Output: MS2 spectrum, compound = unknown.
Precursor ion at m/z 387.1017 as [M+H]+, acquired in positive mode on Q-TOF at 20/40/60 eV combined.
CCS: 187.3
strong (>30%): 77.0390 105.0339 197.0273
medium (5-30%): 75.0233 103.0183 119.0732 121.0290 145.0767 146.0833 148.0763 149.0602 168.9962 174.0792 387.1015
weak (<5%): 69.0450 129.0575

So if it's [M+H]+, the molecule itself is 387.1017 - 1.0073 = 386.0944 Da.
179 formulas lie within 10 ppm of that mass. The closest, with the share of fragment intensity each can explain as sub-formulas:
C12H18N8O3S2 +0.2 ppm, 100%
C17H12F2N6O3 +1.4 ppm, 100%
C14H13F3N6O4 -1.6 ppm, 100%
C19H18N2O5S +2.0 ppm, 100%
Tie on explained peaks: C19H18N2O5S vs C12H18N8O3S2. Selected C19H18N2O5S at +2.0 ppm, RDBE 12.
Working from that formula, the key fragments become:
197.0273 C9H9O3S+, loss of C10H10N2O2
174.0792 C10H10N2O+, loss of C9H9O4S
168.9962 C7H5O3S+, loss of C12H14N2O2
145.0767 C9H9N2+, loss of C10H10O5S
105.0339 C7H5O+, loss of C12H14N2O4S; benzoyl
103.0183 C7H3O+, loss of C12H16N2O4S
77.0390 C6H5+, loss of C13H14N2O5S; phenyl
Proposed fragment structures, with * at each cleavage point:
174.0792 *Nc1c(C)noc1-c1ccccc1
168.9962 *C(=O)c1ccc(S(*)(=O)=O)cc1
105.0339 *C(=O)c1ccc(*)cc1
103.0183 *C(=O)c1ccc(*)cc1
Final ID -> c1ccccc1-c1onc(C)c1NS(=O)(=O)c1ccc(C(=O)OCC)cc1 | C19H18N2O5S
